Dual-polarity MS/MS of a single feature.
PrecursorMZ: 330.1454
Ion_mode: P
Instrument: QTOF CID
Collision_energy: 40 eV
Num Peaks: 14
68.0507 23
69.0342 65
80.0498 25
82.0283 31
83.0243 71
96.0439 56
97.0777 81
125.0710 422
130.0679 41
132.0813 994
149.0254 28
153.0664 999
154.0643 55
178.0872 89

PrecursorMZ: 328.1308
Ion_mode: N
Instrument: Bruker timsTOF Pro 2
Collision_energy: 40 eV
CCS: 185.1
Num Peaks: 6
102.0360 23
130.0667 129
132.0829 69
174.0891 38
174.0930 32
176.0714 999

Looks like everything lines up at 329.1381 from 330.1454 as [M+H]+, 329.1381 from 328.1308 as [M-H]- neutral.
FORMULA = C17H19N3O4
FRAGMENTS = from the [M+H]+ precursor, 178.0872 C10H12NO2+; 153.0664 C7H9N2O2+; 132.0813 C9H10N+; 125.0710 C6H9N2O+; 97.0777 C5H9N2+
SMILES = Cc1noc(CCCC(=O)N2Cc3ccccc3CC2C(=O)O)n1
